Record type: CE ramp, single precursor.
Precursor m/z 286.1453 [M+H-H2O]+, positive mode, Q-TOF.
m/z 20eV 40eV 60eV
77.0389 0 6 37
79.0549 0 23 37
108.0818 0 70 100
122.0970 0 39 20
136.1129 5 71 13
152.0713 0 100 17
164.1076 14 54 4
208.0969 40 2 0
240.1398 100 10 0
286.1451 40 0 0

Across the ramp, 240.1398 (C13H19FNO2+) is the base peak at the low end and 108.0818 (C4H11FNO+) at the high end.
fragments: 240.1398 C13H19FNO2+, 208.0969 C11H14NO3+, 164.1076 C10H14NO+, 136.1129 C6H15FNO+, 122.0970 C5H13FNO+, 108.0818 C4H11FNO+, 79.0549 C3H8FO+, 77.0389 C6H5+
formula: C14H22FNO5
smiles: O=C(OCCCF)N1CCCC(O)(C2(C(=O)O)CCC2)C1
